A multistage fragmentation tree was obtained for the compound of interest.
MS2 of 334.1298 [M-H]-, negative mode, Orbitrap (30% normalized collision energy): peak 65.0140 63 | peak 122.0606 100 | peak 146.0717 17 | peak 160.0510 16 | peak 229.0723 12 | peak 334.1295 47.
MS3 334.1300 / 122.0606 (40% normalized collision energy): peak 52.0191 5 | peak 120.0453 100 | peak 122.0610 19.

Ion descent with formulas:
C18H16N5O2-, minus C11H8N4O gives C7H8NO-
Predicted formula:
C18H17N5O2
SMILES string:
Cc1ccc(O)cc1Nc1ccnc(Nc2cccc(C(N)=O)c2)n1
Identity:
Lck inhibitor 2
